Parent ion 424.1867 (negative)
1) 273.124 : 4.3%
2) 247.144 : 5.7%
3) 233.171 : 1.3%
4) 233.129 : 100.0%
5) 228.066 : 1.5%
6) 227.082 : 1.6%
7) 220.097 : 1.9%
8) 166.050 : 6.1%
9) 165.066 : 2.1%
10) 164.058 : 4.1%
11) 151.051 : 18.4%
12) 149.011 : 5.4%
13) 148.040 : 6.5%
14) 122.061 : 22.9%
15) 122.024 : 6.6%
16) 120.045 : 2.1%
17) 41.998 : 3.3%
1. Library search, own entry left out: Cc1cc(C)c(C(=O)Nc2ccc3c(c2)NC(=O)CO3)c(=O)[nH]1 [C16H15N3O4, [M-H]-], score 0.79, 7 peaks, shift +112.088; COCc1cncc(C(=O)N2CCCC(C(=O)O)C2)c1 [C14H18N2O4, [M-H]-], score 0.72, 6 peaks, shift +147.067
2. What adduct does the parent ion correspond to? [M-H]-
3. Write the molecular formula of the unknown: C23H27N3O5
4. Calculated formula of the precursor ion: C23H26N3O5-
5. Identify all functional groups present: amide; benzene ring; pyrimidine
6. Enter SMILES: O=C(Cn1c2c(c(=O)n(C3CCCCC3)c1=O)CCC2)Nc1ccc2c(c1)OCCO2
7. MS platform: Orbitrap ID-X
8. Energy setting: NCE 60
